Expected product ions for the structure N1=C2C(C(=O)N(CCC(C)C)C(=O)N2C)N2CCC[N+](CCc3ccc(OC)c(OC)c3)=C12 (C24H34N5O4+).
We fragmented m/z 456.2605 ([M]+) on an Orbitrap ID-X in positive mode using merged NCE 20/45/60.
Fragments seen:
Low abundance: 103.054 / 135.044 / 135.080 / 151.097 / 343.177
Less abundant: 105.070 / 133.065 / 134.072 / 221.091 / 234.099 / 304.178 / 315.183 / 386.184 / 456.261
Abundant: 150.067 / 165.091
